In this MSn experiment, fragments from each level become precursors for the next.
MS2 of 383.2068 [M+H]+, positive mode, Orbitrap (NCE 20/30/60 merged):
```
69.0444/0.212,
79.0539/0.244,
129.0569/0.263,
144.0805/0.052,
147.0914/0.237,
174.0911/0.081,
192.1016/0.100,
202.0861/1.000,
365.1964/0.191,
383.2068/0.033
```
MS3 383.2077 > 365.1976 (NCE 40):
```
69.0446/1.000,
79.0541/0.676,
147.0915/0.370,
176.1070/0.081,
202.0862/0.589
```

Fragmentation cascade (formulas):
C21H27N4O3+ -(H2O)-> C21H25N4O2+
What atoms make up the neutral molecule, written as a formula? C21H26N4O3. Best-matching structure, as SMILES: C1(Cn2cccn2)CC(O)C(NC(=O)c2cccc3c2ccn3CCOC)C1.
